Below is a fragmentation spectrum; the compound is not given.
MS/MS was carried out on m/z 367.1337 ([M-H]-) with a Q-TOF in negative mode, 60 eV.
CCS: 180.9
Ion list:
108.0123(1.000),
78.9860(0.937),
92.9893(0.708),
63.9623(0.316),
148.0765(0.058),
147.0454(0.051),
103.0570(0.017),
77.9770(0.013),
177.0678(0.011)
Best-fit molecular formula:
C17H24N2O5S
Functional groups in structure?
carboxylic acid; amide; sulfonamide; benzene ring; piperidine
Connectivity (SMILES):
CN(C1CCN(C(=O)CCc2ccc(C(=O)O)cc2)CC1)S(C)(=O)=O
